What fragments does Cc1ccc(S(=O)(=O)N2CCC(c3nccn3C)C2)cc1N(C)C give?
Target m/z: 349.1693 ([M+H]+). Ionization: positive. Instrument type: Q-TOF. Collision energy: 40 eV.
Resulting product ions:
mass:83.0611, int:27 | mass:107.0610, int:21 | mass:108.0687, int:33 | mass:109.0765, int:100 | mass:123.0796, int:12 | mass:134.0969, int:50 | mass:150.1022, int:27 | mass:349.1701, int:46
CCS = 186.4
